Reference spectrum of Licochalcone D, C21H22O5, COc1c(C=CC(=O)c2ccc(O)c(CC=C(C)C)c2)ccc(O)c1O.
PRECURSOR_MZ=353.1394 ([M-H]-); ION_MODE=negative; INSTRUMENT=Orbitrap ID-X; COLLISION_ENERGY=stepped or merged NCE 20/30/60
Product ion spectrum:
121.029,7 (C7H5O2-)
149.024,19 (C8H5O3-)
150.032,68 (C8H6O3-)
161.097,2 (C11H13O-)
176.011,3 (C9H4O4-)
177.019,9 (C9H5O4-)
188.084,2 (C12H12O2-)
191.034,3 (C10H7O4-)
269.045,2 (C15H9O5-)
295.060,3
321.112,3 (C20H17O4-)
338.115,29 (C20H18O5-)
353.138,100 (C21H21O5-)
